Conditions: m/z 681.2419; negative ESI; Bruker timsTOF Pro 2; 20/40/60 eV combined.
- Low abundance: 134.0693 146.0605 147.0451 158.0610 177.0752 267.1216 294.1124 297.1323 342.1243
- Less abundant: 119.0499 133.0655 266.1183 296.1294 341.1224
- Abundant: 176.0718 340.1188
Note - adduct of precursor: [2M-H]-. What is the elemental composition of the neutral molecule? C19H19NO5. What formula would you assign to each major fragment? 340.1188 C19H18NO5-; 296.1294 C18H18NO3-; 266.1183 C17H16NO2-; 176.0718 C10H10NO2-; 146.0605 C9H8NO-; 133.0655 C9H9O-; 119.0499 C8H7O-. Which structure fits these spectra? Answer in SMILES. COc1ccc(CNC(=O)C2COc3ccccc3C2)cc1C(=O)O.
